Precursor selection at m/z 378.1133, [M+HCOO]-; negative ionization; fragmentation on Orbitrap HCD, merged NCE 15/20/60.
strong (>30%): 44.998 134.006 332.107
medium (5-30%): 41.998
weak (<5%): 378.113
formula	C16H19N3O3S
neutral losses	CH2O2 (formic acid from the adduct) to 332.107
smiles	COC(=O)N1CCC(CNC(=O)c2ccc3ncsc3c2)CC1
